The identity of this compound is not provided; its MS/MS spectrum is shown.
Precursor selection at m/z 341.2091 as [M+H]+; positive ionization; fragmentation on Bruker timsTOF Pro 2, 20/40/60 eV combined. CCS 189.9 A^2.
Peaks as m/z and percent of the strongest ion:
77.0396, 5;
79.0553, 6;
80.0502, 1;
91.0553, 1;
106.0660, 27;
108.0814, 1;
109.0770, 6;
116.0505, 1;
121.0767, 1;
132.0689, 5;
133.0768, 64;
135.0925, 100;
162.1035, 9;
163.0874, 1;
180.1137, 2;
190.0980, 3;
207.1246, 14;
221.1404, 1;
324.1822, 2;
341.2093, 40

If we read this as [M+H]+, the neutral should be 341.2091 - 1.0073 = 340.2018 Da.
Formula: C18H24N6O, +2.0 ppm, RDBE 10 (one of 34 candidates at 10 ppm).
With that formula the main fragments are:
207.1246 C10H15N4O+, loss of C8H10N2
162.1035 C9H12N3+, loss of C9H13N3O
135.0925 C8H11N2+, loss of C10H14N4O
133.0768 C8H9N2+, loss of C10H16N4O
132.0689 C8H8N2+, loss of C10H17N4O
109.0770 C6H9N2+, loss of C12H16N4O
106.0660 C7H8N+, loss of C11H17N5O
Cleaved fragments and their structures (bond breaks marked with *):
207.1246 *N1CC(C(N)=O)C(c2cnn(C)c2C)C1
135.0925 *Cc1cnc(C2CC2)nc1
133.0768 *Cc1cnc(C2CC2)nc1
132.0689 *Cc1cnc(C2CC2)nc1
Conclusion: (3R,4S)-1-[(2-cyclopropylpyrimidin-5-yl)methyl]-4-(1,5-dimethyl-1H-pyrazol-4-yl)pyrrolidine-3-carboxamide, C18H24N6O, Cc1c(C2CN(Cc3cnc(C4CC4)nc3)CC2C(N)=O)cnn1C.
